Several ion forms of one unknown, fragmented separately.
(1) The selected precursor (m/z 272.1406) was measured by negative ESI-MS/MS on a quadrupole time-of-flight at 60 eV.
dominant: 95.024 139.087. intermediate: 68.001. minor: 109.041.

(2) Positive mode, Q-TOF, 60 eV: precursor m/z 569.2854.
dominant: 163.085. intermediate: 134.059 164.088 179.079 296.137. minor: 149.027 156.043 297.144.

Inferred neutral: 273.1479 from 272.1406 as [M-H]-; 273.1481 from 569.2854 as [2M+Na]+
formula	C15H19N3O2
fragments	from the [M-H]- precursor, 68.001 C2N2O-
smiles	C(CC)(CC)C(=O)Nc1nonc1-c1ccc(C)cc1
